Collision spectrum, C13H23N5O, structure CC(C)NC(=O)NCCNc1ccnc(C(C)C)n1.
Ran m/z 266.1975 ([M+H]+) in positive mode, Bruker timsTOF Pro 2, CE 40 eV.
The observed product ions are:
87.056	41 C3H7N2O+
123.082	13
129.103	22 C6H13N2O+
138.103	100 C7H12N3+
151.111	13
164.119	55 C9H14N3+
181.145	29 C9H17N4+
207.125	72 C10H15N4O+
Ion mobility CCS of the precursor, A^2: 170.9
